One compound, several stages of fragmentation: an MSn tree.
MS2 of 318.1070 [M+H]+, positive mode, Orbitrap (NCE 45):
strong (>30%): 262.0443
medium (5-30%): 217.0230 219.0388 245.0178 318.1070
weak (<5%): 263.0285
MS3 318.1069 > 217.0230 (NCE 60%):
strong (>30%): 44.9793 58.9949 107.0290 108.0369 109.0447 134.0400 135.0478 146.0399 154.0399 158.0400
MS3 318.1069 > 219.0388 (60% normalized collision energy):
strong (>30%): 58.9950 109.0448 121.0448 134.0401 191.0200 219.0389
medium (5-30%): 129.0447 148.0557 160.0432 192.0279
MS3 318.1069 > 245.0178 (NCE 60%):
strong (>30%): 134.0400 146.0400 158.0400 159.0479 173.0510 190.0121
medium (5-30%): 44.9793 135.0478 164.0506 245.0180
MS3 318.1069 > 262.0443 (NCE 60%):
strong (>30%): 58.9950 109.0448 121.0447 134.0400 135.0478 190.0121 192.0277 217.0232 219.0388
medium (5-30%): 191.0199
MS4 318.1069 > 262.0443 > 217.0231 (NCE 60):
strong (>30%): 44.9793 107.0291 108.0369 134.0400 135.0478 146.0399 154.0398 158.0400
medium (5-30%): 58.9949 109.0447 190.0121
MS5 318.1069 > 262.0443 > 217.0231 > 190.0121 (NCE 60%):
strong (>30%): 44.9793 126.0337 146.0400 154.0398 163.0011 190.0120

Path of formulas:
C16H17FN3OS+ -(C5H11NO)-> C11H6FN2S+
C16H17FN3OS+ -(C5H9NO)-> C11H8FN2S+
C16H17FN3OS+ -(C4H11N)-> C12H6FN2OS+
C16H17FN3OS+ -(C4H8)-> C12H9FN3OS+ -(CH3NO)-> C11H6FN2S+ -(CHN)-> C10H5FNS+
- Based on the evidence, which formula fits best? C16H16FN3OS
- In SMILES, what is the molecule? O=C(NC(C)(C)C)c1csc2nc(-c3ccc(F)cc3)cn12
